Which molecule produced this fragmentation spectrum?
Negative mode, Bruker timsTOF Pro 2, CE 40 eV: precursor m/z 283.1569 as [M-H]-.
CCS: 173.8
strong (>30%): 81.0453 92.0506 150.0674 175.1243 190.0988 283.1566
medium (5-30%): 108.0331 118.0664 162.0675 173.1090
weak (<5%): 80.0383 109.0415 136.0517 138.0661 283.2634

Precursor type [M-H]-; M(neutral) = 283.1569 + 1.0073 = 284.1642 Da.
17 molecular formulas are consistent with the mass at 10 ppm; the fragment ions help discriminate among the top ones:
C16H20N4O +1.6 ppm, 89%
C13H21FN4O2 -2.4 ppm, 89%
C14H25N2O2P -4.2 ppm, 60%
C15H25ClN2O -4.8 ppm, 53%
C9H17FN10 +7.1 ppm, 49%
Candidate C16H20N4O preferred (+1.6 ppm, RDBE 9); candidates such as C13H21FN4O2 achieve the same coverage only with more heteroatom kinds.
Assigned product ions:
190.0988 C10H12N3O-, loss of C6H7N
175.1243 C11H15N2-, loss of C5H4N2O
150.0674 C7H8N3O-, loss of C9H11N
92.0506 C6H6N-, loss of C10H13N3O
81.0453 C4H5N2-, loss of C12H14N2O
So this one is 1-(5-methyl-1H-pyrazole-4-carbonyl)-N-phenylpiperidin-3-amine, C16H20N4O, with SMILES Cc1[nH]ncc1C(=O)N1CCCC(Nc2ccccc2)C1.
